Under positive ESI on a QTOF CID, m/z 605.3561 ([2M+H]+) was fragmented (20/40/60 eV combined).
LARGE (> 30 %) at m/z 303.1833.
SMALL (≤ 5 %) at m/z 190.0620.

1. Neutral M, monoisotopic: 302.1743
2. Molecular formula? C16H22N4O2
3. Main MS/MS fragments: 303.1833 C16H23N4O2+
4. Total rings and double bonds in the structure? 8
5. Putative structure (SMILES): COc1ccc2nc(C)c(C(=O)N3CCCC3C(C)C)n2n1
